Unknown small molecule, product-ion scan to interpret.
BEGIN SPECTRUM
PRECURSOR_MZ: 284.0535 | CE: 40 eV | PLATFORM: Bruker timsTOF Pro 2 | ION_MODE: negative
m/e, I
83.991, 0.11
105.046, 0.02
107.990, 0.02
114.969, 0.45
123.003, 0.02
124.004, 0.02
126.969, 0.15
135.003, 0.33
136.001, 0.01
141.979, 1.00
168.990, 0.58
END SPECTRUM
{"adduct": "[M-H]-", "formula": "C11H15N3O2S2", "smiles": "Cc1cc2sc(NC(=O)NC(C)(C)CO)nc2s1"}
